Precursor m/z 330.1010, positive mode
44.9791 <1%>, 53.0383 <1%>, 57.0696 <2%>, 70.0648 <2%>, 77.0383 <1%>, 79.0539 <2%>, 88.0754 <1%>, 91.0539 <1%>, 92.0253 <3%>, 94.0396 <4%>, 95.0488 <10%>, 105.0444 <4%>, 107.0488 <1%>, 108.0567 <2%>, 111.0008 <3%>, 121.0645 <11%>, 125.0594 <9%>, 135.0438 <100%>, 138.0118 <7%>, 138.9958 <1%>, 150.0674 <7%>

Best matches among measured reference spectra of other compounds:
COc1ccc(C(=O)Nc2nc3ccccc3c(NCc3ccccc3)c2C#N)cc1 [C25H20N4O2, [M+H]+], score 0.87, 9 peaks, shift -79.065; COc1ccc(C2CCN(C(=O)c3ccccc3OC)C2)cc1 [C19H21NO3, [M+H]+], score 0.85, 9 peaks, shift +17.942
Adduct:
[M+H]+
So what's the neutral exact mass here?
329.0946
Which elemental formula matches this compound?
C15H15N5O2S
Hallmark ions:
135.0438 = methylenedioxybenzyl or methoxybenzoyl
Proposed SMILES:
CCn1nnc2c(SCC(=O)c3ccc(OC)cc3)ncnc21
MS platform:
Orbitrap ID-X
Energy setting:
60% (normalized)
